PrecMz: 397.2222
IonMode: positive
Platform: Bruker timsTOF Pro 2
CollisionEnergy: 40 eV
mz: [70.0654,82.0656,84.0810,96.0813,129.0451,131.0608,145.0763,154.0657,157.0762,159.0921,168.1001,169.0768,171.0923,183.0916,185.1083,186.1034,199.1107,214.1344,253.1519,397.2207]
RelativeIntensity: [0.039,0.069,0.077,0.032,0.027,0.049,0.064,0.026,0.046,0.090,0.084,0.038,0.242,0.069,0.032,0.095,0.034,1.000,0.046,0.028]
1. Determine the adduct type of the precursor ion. [M+H]+
2. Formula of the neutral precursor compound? C20H27F3N4O
3. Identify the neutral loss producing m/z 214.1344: C7H12F3NO
4. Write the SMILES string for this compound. N#Cc1ccccc1N1CCCN(CC(=O)N(CC(C)C)CC(F)(F)F)CC1
